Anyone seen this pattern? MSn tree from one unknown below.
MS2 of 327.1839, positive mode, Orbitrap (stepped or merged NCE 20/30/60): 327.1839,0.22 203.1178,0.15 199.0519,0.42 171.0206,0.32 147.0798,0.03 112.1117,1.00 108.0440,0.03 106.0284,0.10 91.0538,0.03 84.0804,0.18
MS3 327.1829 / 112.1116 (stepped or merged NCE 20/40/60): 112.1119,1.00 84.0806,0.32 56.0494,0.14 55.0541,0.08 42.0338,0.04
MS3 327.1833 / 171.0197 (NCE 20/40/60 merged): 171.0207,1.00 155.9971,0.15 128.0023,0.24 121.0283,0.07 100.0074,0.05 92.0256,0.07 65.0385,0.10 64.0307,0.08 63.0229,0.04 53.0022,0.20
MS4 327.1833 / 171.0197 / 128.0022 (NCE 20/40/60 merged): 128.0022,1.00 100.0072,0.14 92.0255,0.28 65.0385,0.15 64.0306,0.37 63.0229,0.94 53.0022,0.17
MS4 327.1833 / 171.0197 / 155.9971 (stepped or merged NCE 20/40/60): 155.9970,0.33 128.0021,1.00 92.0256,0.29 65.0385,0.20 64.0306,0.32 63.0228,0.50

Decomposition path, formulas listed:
C17H28ClN2O2+, minus C10H14ClNO2 gives C7H14N+
How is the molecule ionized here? [M+H]+. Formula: C17H27ClN2O2. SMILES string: CCOc1cc(CNCC2CCCN2CC)cc(Cl)c1OC.
